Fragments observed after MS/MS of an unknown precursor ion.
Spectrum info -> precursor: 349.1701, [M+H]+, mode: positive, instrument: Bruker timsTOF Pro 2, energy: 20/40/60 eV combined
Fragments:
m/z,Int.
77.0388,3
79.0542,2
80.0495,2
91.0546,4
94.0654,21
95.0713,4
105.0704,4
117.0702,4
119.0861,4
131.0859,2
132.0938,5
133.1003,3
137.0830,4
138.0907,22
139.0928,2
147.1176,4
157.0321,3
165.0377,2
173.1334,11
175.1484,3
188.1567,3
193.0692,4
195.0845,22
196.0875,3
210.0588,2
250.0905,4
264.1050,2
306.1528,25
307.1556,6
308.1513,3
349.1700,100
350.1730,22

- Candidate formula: C17H24N4O2S
- Assigned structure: Cc1ccc(C(C)(C)C)cc1S(=O)(=O)C(C)c1nnnn1C1CC1
